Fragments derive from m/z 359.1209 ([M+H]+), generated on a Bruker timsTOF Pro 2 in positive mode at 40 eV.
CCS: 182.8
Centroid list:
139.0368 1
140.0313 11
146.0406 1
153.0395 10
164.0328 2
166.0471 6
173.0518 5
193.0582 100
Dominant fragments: 193.0582 C10H7F2N2+. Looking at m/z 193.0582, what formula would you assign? C10H7F2N2+. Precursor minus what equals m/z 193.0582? C9H10O3. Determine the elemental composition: C19H16F2N2O3. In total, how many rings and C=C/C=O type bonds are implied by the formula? 12. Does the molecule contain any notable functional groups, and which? benzene ring, pyrazole, aryl fluoride. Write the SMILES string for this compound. C1CCOc2ccc(OCc3ccn(-c4c(F)cccc4F)n3)cc2O1.
